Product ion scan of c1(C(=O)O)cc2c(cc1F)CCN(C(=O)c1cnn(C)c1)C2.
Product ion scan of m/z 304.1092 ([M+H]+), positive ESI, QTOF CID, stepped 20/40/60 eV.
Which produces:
strong (>30%): 304.1104 109.0406
medium (5-30%): 286.0992 160.0568
weak (<5%): 222.0570 178.0669 133.0451 115.0553
Ion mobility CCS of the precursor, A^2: 242.1
